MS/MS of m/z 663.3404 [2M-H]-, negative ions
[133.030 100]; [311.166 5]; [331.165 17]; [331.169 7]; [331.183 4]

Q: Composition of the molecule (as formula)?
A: C18H24N2O4
Q: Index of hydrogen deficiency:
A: 8
Q: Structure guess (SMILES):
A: O=C(Cc1ccccc1O)N1CCC(C(=O)N2CCOCC2)CC1
Q: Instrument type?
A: Bruker timsTOF Pro 2
Q: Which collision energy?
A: 60 eV
Q: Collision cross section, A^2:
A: 240.4
